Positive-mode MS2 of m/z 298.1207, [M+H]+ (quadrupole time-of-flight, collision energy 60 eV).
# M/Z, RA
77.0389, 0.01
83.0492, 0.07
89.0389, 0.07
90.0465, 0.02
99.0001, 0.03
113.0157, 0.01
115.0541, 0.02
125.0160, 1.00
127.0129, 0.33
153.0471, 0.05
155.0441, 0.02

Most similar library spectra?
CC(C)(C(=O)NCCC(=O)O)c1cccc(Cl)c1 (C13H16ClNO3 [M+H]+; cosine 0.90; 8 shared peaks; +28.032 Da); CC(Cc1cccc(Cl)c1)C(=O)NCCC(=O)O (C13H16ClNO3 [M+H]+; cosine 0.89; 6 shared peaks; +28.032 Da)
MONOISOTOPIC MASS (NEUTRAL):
297.1132
What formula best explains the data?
C15H20ClNO3
Substructure-indicative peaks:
125.0160 = chlorobenzyl
Structure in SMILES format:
CC(C)(C(=O)NCC1(O)CCOC1)c1cccc(Cl)c1
